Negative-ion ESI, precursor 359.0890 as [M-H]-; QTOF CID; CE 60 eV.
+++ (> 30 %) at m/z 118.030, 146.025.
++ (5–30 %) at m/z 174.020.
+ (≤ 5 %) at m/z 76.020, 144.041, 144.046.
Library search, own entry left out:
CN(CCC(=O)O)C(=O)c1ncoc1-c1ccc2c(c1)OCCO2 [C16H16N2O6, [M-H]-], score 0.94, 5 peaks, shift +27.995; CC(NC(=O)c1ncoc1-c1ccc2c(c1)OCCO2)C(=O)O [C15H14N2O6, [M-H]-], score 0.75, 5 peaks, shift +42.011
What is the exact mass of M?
360.0958
Which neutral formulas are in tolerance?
C17H16N2O7 (+1.5 ppm), C14H20ClF3O5 (+3.2 ppm), C20H21ClO2S (+3.3 ppm); 125 CHNOPSFCl formulas within 10 ppm
Formula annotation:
C17H16N2O7
Putative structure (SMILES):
O=C(O)C1CN(C(=O)c2ncoc2-c2ccc3c(c2)OCCO3)CCO1
